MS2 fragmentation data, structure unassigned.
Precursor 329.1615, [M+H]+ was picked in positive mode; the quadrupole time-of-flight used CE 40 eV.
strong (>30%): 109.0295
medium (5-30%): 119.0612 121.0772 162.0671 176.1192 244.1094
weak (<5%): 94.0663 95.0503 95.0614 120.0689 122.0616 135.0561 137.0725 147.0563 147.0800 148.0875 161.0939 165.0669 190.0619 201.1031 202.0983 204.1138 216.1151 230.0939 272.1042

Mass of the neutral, [M+H]+ basis: 329.1615 - 1.0073 = 328.1542 Da
A 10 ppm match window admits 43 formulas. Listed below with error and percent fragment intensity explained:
C17H20N4O3 +2.1 ppm, 100%
C11H21N8O2P +5.2 ppm, 100%
C10H17FN10O2 +6.8 ppm, 100%
Coverage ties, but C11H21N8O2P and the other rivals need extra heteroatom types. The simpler C17H20N4O3 is right (+2.1 ppm; RDBE 10).
Working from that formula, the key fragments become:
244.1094 C13H14N3O2+, loss of C4H7NO
176.1192 C10H14N3+, loss of C7H7NO3
162.0671 C8H8N3O+, loss of C9H13NO2
121.0772 C7H9N2+, loss of C10H12N2O3
109.0295 C6H5O2+, loss of C11H16N4O
Our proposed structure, Cc1ccoc1C(=O)NC1CC(=O)N(C2CC2)C1c1ccnn1C, matches the formula C17H20N4O3.
